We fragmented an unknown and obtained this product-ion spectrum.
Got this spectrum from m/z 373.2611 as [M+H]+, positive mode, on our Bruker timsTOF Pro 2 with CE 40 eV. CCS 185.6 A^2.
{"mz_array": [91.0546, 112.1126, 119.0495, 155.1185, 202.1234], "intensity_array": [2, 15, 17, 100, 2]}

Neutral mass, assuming [M+H]+: 373.2611 - 1.0073 = 372.2538 Da.
Filtering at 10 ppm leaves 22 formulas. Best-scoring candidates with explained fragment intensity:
C14H32N10S +1.6 ppm, 100%
C21H32N4O2 +3.5 ppm, 100%
C16H33ClN8 +5.8 ppm, 100%
C16H30F2N8 -6.2 ppm, 100%
Coverage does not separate C21H32N4O2 from C14H32N10S; the formula is C21H32N4O2 (+3.5 ppm, RDBE 8).
The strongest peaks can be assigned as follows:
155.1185 C8H15N2O+, loss of C13H18N2O
119.0495 C8H7O+, loss of C13H26N4O
112.1126 C7H14N+, loss of C14H19N3O2
Our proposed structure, Cc1ccc(C(=O)N2CCC(NC(=O)NCC3CCN(C)CC3)CC2)cc1, matches the formula C21H32N4O2.
